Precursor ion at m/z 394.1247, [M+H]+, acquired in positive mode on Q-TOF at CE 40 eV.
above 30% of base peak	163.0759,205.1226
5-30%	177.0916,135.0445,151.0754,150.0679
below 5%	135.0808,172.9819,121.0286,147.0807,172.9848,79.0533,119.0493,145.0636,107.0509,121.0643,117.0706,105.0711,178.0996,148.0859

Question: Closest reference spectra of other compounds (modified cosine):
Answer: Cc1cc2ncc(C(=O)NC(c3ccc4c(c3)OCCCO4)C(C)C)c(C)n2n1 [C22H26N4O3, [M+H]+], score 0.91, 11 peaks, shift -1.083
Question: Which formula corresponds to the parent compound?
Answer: C18H23N3O3S2
Question: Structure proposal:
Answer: C(NC(=O)CSc1nnc(C)s1)(c1ccc2c(c1)OCCCO2)C(C)C
